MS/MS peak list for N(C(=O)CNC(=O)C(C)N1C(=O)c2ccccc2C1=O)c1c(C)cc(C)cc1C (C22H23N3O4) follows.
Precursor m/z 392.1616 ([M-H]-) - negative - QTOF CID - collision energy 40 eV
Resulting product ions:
- LARGE (>30%): 146.0245,191.1186
- MEDIUM (5-30%): 174.0554,134.0979,159.0329,189.1037,217.0977
- SMALL (<5%): 173.1076,213.0671
